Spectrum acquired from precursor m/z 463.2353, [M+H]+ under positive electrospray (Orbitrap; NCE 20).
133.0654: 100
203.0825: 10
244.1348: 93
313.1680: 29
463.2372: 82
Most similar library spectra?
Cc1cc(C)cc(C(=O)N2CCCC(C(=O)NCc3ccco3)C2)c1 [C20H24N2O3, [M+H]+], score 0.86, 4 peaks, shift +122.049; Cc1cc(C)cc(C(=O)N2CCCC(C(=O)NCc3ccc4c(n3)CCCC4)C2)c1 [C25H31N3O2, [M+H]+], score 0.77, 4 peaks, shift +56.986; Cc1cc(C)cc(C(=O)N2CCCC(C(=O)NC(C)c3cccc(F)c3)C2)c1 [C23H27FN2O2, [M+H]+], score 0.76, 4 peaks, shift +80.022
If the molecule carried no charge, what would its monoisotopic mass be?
462.2267
Formulas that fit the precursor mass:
C19H27F5N8 (+0.3 ppm), C25H35ClN2O4 (-1.1 ppm), C26H30N4O4 (+2.9 ppm), C21H31ClN8O2 (+4.7 ppm); 83 CHNOPSFCl formulas within 5 ppm
State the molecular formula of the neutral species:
C26H30N4O4
Output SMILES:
Cc1cc(C)cc(C(=O)N2CCCC(C(=O)NCc3cccc(C4(C)NC(=O)NC4=O)c3)C2)c1
